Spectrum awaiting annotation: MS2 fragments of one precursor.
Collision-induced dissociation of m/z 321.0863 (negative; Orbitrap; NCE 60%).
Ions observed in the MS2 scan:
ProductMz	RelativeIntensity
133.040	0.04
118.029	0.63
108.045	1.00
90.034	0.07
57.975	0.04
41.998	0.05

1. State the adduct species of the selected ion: [M-H]-
2. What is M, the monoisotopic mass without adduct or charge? 322.0951
3. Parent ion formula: C16H15F2N2OS-
4. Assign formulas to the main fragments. 118.029 C7H4NO-; 108.045 C6H6NO-; 90.034 C6H4N-; 57.975 CNS-
5. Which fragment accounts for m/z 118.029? C7H4NO-
6. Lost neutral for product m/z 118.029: C9H11F2NS
7. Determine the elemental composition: C16H16F2N2OS
8. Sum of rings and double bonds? 9
9. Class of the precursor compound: Benzene and substituted derivatives / N-phenylthioureas
10. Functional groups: aniline nitrogen; benzene ring
11. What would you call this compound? 1-(2-Difluoromethoxy-phenyl)-3-phenethyl-thiourea
12. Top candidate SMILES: FC(F)Oc1ccccc1NC(=S)NCCc1ccccc1
